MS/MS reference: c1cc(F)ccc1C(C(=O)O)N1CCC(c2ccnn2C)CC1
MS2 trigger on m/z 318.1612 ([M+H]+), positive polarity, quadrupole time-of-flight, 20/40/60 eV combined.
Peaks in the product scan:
318.162:100[C17H21FN3O2+] 97.045:84[C6H6F+] 125.040:68[C7H6FO+] 166.134:48[C9H16N3+] 153.035:48[C8H6FO2+] 77.039:19 84.081:10[C5H10N+] 272.156:9[C16H19FN3+] 95.030:7[C6H4F+] 109.076:5[C6H9N2+] 109.045:5[C7H6F+] 164.118:4[C9H14N3+]
